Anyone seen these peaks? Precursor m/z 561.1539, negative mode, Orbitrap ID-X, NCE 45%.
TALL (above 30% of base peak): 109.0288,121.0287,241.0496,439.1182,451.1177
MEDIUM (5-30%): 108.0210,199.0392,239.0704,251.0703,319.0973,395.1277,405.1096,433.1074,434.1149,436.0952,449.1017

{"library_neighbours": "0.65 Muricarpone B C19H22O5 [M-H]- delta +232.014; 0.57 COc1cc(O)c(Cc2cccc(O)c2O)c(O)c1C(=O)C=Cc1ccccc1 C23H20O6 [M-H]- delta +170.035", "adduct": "[M-H]-", "candidate_formulas": "C34H26O8 (-2.8 ppm), C19H36ClN4O9PS (-3.1 ppm), C28H32FO7PS (+3.8 ppm), C17H33ClF2N2O14 (+4.2 ppm); 358 CHNOPSFCl formulas within 5 ppm", "formula": "C34H26O8", "precursor_ion": "C34H25O8-", "fragments": "451.1177 C28H19O6-; 439.1182 C27H19O6-; 433.1074 C28H17O5-; 241.0496 C14H9O4-; 239.0704 C15H11O3-; 121.0287 C7H5O2-; 109.0288 C6H5O2-; 108.0210 C6H4O2-", "class": "Phenylpropanoids and polyketides / 2-arylbenzofuran flavonoids", "np_class": "Shikimates and Phenylpropanoids > Isoflavonoids", "name": "Albanol A", "smiles": "c12c(O)cc(-c3cc4ccc(O)cc4o3)cc1OC1(c3ccc(O)cc3O)Oc3cc(O)ccc3C3CC(C)=CC2C31"}
